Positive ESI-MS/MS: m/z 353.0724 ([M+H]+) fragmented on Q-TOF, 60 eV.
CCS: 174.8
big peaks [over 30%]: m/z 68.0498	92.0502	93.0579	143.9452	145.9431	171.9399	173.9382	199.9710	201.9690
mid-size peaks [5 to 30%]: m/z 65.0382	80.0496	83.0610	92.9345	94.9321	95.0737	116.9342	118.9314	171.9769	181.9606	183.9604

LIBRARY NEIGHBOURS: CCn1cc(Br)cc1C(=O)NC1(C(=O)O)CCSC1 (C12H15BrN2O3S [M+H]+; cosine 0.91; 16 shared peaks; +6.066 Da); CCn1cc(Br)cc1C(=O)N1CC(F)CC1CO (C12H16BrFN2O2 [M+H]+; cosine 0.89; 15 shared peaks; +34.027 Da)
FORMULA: C13H17BrN6O
RDBE: 8
SMILES: CCn1cc(Br)cc1C(=O)NC1CNCC1n1ccnn1
